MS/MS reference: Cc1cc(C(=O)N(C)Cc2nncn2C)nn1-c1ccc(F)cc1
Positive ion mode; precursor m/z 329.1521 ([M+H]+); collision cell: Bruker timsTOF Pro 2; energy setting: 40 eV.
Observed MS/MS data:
msms = [(203.0621, 100), (160.0435, 7), (134.0408, 3), (96.0811, 2), (148.0559, 2)]
